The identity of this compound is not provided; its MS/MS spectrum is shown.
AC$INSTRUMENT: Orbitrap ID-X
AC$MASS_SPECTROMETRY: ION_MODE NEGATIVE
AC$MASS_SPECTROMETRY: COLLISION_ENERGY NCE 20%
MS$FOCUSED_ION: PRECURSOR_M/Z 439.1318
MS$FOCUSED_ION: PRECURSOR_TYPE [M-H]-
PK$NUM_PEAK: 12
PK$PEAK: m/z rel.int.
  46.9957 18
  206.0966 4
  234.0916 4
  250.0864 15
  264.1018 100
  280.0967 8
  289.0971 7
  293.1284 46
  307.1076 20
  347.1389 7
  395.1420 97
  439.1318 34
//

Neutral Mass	440.1406
Precursor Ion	C23H23N2O5S-
Fragments	395.1420 C22H23N2O3S-; 347.1389 C21H19N2O3-; 307.1076 C18H15N2O3-; 293.1284 C18H17N2O2-; 280.0967 C17H14NO3-; 264.1018 C17H14NO2-; 250.0864 C16H12NO2-; 46.9957 CH3S-
Neutral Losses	CO2 (carbon dioxide) to 395.1420
Formula	C23H24N2O5S
Rdbe	13
Class	Quinolines and derivatives / Phenylquinolines
Groups	carboxylic acid; amide; methoxy; thioether; benzene ring; pyridine
Smiles	COc1ccc(-c2cc(C(=O)NC(CCSC)C(=O)O)c3ccccc3n2)cc1OC
